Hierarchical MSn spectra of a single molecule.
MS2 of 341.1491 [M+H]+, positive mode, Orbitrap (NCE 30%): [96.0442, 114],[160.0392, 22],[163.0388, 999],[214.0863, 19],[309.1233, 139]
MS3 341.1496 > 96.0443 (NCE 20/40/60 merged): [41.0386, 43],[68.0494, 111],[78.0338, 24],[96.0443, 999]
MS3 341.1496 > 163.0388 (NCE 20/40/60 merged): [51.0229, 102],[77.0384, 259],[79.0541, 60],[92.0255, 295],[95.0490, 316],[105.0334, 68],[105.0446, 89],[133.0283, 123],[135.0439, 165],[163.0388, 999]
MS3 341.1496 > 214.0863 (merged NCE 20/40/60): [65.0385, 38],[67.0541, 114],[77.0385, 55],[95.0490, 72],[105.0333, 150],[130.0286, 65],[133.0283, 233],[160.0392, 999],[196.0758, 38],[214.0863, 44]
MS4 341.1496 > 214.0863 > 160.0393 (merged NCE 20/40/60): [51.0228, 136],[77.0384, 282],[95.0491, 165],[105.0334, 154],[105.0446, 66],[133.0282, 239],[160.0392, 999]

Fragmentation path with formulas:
C19H21N2O4+ -(C14H15NO3)-> C5H6NO+
C19H21N2O4+ -(C10H14N2O)-> C9H7O3+
C19H21N2O4+ -(C6H9NO2)-> C13H12NO2+ -(C4H6)-> C9H6NO2+
formula: C19H20N2O4
smiles: COC(=O)c1ccccc1C(=O)N1CCC(Oc2cccnc2)CC1
